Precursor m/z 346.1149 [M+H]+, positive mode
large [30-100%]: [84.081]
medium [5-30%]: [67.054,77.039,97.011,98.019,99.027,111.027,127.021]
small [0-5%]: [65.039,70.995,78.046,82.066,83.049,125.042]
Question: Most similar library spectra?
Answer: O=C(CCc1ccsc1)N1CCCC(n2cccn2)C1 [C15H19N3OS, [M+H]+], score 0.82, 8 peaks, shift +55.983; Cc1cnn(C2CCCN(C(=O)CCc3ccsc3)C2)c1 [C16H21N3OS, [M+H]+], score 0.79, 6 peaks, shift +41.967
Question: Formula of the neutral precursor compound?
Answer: C15H23NO4S2
Question: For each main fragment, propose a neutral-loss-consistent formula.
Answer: 111.027 C6H7S+; 99.027 C5H7S+; 97.011 C5H5S+; 84.081 C5H10N+; 77.039 C6H5+
Question: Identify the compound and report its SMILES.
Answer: Cc1cc(C)c(S(=O)(=O)N2CC(C)(C)OC3(CCOC3)C2)s1
Question: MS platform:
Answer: Bruker timsTOF Pro 2
Question: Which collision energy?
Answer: 60 eV
Question: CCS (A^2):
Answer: 177.8
